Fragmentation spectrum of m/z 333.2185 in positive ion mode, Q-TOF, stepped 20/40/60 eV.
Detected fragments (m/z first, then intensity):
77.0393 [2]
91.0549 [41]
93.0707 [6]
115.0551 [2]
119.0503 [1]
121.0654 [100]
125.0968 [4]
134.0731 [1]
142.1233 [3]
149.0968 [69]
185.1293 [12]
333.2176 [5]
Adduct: [M+H]+
Neutral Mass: 332.2100
Candidate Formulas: C19H28N2O3 (+3.7 ppm), C17H25FN6 (-3.8 ppm), C16H32N2O3S (-6.4 ppm); 19 CHNOPSFCl formulas within 10 ppm
Formula: C19H28N2O3
Fragments: 185.1293 C9H17N2O2+; 149.0968 C10H13O+; 121.0654 C8H9O+; 93.0707 C7H9+; 91.0549 C7H7+
Name: 3-{7,7-dimethyl-2-oxabicyclo[3.2.0]heptan-6-yl}-1-[1-(2-methoxyphenyl)propyl]urea
Smiles: CC1(C)C(NC(=O)NC(CC)c2ccccc2OC)C2CCOC21
